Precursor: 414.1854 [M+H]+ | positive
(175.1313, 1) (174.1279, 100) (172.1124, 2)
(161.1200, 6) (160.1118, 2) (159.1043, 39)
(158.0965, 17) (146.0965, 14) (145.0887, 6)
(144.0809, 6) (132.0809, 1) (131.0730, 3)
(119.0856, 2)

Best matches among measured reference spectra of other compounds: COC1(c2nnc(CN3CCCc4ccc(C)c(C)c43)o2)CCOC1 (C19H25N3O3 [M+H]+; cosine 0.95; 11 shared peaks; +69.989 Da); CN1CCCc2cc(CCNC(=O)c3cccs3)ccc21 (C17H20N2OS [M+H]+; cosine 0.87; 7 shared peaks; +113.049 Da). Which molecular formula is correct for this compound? C22H27N3O3S. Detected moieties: amide, aniline nitrogen, sulfonamide, benzene ring. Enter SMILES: C(=O)(CN1CCCc2c(C)cc(C)cc21)N1c2ccc(S(N)(=O)=O)cc2CC1C. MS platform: Orbitrap ID-X. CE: NCE 60.
